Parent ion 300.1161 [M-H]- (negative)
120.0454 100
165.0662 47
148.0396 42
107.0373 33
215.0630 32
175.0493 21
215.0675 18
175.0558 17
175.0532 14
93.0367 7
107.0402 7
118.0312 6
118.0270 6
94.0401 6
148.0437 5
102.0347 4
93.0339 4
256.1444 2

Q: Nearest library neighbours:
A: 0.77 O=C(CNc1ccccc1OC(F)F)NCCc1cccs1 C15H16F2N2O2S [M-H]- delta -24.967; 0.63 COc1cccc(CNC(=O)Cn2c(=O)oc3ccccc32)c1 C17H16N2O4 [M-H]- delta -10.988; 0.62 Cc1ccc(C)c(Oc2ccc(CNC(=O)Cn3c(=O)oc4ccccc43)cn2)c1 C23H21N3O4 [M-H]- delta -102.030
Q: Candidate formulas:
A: C13H17F2N3O3 (-1.4 ppm), C15H21ClFNO2 (-3.7 ppm), C16H19N3OS (-5.0 ppm), C9H21F2N5S2 (+9.1 ppm); 32 CHNOPSFCl formulas within 10 ppm
Q: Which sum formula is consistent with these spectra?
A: C13H17F2N3O3
Q: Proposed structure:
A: c1ccc(OC(F)F)c(NCC(=O)NC(=O)NC(C)C)c1
Q: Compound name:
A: 1-(2-{[2-(difluoromethoxy)phenyl]amino}acetyl)-3-(propan-2-yl)urea
Q: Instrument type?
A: Bruker timsTOF Pro 2
Q: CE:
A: 20/40/60 eV combined
Q: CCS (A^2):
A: 166.6
